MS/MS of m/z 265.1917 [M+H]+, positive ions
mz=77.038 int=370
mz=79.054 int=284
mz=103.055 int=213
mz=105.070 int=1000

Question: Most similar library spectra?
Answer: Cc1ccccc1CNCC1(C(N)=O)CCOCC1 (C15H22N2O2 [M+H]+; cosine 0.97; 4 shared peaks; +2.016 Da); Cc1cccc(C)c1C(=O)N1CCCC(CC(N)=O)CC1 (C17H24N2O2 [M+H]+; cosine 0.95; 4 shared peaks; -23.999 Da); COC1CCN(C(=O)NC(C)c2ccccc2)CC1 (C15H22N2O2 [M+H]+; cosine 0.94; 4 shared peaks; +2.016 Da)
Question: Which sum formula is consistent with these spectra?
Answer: C15H24N2O2
Question: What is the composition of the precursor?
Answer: C15H25N2O2+
Question: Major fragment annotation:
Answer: 105.070 C8H9+, 79.054 C6H7+, 77.038 C6H5+
Question: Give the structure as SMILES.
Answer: Cc1ccccc1CNC(=O)CN(C)C(C)(C)CO
Question: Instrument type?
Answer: Bruker timsTOF Pro 2
Question: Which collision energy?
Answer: 60 eV
Question: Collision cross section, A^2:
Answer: 168.3
